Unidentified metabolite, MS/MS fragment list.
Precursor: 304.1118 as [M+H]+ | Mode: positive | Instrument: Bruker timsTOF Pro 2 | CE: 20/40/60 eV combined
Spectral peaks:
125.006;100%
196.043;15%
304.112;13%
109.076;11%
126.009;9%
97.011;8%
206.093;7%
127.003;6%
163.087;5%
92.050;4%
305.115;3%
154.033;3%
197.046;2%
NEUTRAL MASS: 303.1041
PRECURSOR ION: C15H18N3O2S+
FORMULA: C15H17N3O2S
RDBE: 9
GROUPS: amide; pyridine; thiophene
SMILES: Cc1ccsc1C(=O)NCCC(=O)NCc1cccnc1
